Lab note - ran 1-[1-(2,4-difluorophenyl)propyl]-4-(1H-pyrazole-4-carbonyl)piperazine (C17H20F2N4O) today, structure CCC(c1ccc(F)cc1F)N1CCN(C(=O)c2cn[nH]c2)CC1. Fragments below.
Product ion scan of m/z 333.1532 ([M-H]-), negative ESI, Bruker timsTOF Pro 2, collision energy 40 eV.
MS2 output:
- 94.0174|0.39 (C4H2N2O-)
- 122.0359|0.10 (C5H4N3O-)
- 123.0435|0.04 (C5H5N3O-)
- 136.0507|0.20 (C6H6N3O-)
- 149.0471|0.03 (C6H5N4O-)
- 150.0651|0.22
- 164.0834|0.09 (C8H10N3O-)
- 176.0711|0.02
- 177.0781|1.00 (C8H9N4O-)
- 219.1252|0.90 (C11H15N4O-)
- 303.1071|0.35 (C15H13F2N4O-)
- 333.1541|0.50 (C17H19F2N4O-)
